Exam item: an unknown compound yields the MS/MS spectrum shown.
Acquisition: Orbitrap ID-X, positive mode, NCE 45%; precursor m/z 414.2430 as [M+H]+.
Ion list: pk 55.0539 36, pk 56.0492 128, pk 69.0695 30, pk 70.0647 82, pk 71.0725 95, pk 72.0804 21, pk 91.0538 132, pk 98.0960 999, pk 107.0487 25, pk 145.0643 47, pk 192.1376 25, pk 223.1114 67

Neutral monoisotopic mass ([M+H]+): 414.2430 - 1.0073 = 413.2357 Da
Elemental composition C28H31NO2 (+0.6 ppm, RDBE 14), picked from 35 formulas within 5 ppm.
Peak-by-peak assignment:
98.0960 C6H12N+, loss of C22H20O2
91.0538 C7H7+, loss of C21H25NO2; benzyl/tropylium
71.0725 C4H9N+, loss of C24H23O2
70.0647 C4H8N+, loss of C24H24O2; pyrrolinium (proline/pyrrolidine immonium)
56.0492 C3H6N+, loss of C25H26O2
Observed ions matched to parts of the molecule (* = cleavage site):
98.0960 *CCN1CCCC1
91.0538 *C(*)c1ccccc1
71.0725 *N1CCCC1
70.0647 *N1CCCC1
Verdict: Lasofoxifene, formula C28H31NO2, SMILES Oc1ccc2c(c1)CCC(c1ccccc1)C2c1ccc(OCCN2CCCC2)cc1.
